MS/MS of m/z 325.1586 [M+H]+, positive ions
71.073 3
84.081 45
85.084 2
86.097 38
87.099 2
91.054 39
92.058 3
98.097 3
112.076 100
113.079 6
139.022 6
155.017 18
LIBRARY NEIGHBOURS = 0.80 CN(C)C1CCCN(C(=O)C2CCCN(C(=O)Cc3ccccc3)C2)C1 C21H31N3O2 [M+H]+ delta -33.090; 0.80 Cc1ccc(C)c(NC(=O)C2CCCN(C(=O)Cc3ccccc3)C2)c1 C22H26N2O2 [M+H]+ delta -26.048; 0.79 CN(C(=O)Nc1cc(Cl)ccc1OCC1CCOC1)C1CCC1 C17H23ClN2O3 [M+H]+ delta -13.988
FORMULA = C16H24N2O3S
SMILES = C=C(C)CN(C)C(=O)NC(C)CS(=O)(=O)c1ccc(C)cc1
INSTRUMENT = Bruker timsTOF Pro 2
COLLISION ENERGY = 40 eV
CCS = 174.3
